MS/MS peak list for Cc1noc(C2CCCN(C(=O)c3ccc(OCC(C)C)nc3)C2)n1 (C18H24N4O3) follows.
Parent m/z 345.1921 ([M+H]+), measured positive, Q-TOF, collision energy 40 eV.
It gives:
m/z = 122.024 168.114 139.087 94.029
RA = 100 32 11 7
ion = [C6H4NO2+] [C8H14N3O+] [C7H11N2O+] [C5H4NO+]
Collision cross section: 187.6
